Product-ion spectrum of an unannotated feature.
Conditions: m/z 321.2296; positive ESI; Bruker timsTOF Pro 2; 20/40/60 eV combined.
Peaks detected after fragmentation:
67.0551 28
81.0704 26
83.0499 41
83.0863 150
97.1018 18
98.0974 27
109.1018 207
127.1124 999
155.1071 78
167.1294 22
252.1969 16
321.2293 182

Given [M+H]+, one obtains M = 321.2296 - 1.0073 = 320.2223 Da.
10 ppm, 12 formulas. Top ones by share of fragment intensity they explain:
C14H29FN4O3 -0.1 ppm, 99%
C15H33N2O3P -1.7 ppm, 99%
C17H28N4O2 +3.4 ppm, 100%
C10H25FN10O +8.2 ppm, 100%
Equal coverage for C17H28N4O2 and C10H25FN10O in the MS/MS; the formula we report is C17H28N4O2 (+3.4 ppm, RDBE 6).
Fragment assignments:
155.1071 C9H15O2+, loss of C8H14N4
127.1124 C8H15O+, loss of C9H14N4O
109.1018 C8H13+, loss of C9H16N4O2
83.0863 C6H11+, loss of C11H18N4O2
83.0499 C5H7O+, loss of C12H22N4O
Q: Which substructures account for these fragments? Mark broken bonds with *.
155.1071 *C(=O)C(C)(C)C1CCOCC1
127.1124 *C(C)(C)C1CCOCC1
83.0499 *C1CCOCC1
Final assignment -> 2-methyl-2-(oxan-4-yl)-1-{3-[(1H-1,2,4-triazol-1-yl)methyl]piperidin-1-yl}propan-1-one, C17H28N4O2, CC(C)(C(=O)N1CCCC(Cn2cncn2)C1)C1CCOCC1
